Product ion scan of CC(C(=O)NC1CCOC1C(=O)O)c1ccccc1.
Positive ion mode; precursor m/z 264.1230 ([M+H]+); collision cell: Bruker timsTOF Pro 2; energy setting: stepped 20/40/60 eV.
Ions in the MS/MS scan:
above 30% of base peak: [105.071 [C8H9+]]
5-30%: [77.040 [C6H5+] / 79.055 [C6H7+] / 86.061 [C4H8NO+] / 103.056 [C8H7+] / 132.067 [C5H10NO3+] / 218.118 [C13H16NO2+]]
Ion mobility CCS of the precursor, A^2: 157.4
